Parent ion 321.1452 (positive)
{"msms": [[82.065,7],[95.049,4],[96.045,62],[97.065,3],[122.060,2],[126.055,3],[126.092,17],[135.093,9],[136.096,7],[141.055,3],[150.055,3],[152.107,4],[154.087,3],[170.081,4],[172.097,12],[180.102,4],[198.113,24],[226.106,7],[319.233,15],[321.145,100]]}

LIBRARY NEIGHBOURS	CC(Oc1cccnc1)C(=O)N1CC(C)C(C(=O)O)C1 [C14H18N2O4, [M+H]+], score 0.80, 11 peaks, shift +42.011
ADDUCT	[M+H]+
FORMULA	C16H20N2O5
FRAGMENTS	198.113 C10H16NO3+, 126.092 C7H12NO+, 96.045 C5H6NO+
SMILES	CC(Oc1cccnc1)C(=O)N1CC2COCCC2(C(=O)O)C1
NAME	(3aS,7aS)-2-[2-(pyridin-3-yloxy)propanoyl]-octahydropyrano[3,4-c]pyrrole-7a-carboxylic acid
INSTRUMENT	Bruker timsTOF Pro 2
COLLISION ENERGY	stepped 20/40/60 eV
CCS	172.7
